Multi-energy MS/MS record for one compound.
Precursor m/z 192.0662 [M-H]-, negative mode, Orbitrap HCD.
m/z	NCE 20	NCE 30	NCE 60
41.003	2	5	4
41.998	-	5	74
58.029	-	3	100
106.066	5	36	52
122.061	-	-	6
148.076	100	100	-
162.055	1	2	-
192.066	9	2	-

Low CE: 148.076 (C9H10NO-) most intense. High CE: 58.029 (C2H4NO-) most intense.
Assign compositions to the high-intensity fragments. 148.076 C9H10NO-; 106.066 C7H8N-; 58.029 C2H4NO-; 41.998 CNO-
Which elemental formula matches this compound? C10H11NO3
In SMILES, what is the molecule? CC(=O)Nc1ccc(C)c(C(=O)O)c1
Common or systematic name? 5-acetamido-2-methylbenzoic acid
